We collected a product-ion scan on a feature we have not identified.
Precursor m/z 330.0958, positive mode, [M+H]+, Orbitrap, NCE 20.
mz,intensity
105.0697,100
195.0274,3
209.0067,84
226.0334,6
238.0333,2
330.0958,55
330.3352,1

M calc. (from [M+H]+): 330.0958 - 1.0073 = 329.0885 Da
Mass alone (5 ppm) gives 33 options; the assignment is C18H16FNO2S, error -0.2 ppm, RDBE 11.
Interpreting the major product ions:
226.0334 C10H9FNO2S+, loss of C8H8
209.0067 C10H6FO2S+, loss of C8H11N
105.0697 C8H9+, loss of C10H8FNO2S
Assign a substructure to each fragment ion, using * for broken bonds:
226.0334 *NC(=O)c1sc2cccc(F)c2c1OC
209.0067 *C(=O)c1sc2cccc(F)c2c1OC
105.0697 *Cc1ccccc1C
Hence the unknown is COc1c(C(=O)NCc2ccccc2C)sc2cccc(F)c12, corresponding to C18H16FNO2S.
